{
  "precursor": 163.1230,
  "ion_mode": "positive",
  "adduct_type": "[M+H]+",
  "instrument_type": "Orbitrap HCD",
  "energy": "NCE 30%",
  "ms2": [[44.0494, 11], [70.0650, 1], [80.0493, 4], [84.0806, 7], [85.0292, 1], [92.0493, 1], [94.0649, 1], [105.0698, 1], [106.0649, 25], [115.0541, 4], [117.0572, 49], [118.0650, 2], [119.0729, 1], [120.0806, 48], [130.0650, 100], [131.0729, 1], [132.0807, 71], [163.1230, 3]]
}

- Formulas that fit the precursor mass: C10H14N2 (+0.2 ppm)
- Give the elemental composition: C10H14N2
- Elemental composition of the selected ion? C10H15N2+
- What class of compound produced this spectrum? Organoheterocyclic compounds > Pyridines and derivatives
- Which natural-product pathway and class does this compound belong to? Alkaloids / Nicotinic acid alkaloids
- Structure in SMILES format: CNCCC=Cc1cccnc1
- Proper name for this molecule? Metanicotine
- Which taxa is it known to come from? Duboisia hopwoodii
